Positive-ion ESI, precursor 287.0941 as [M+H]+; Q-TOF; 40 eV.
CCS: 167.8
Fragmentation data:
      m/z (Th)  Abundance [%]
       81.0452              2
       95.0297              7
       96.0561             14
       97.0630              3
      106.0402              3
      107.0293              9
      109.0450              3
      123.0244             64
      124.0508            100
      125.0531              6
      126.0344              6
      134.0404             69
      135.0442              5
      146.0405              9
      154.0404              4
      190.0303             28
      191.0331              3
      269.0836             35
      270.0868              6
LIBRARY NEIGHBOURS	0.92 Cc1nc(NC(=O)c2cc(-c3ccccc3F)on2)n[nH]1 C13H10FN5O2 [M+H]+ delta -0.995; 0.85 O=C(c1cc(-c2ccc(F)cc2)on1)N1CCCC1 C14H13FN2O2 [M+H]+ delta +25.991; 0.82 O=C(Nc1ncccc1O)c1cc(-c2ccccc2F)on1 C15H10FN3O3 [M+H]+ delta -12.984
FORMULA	C14H11FN4O2
GROUPS	amide; benzene ring; pyrazole; aryl fluoride
SMILES	Cc1cc(NC(=O)c2cc(-c3ccccc3F)on2)[nH]n1
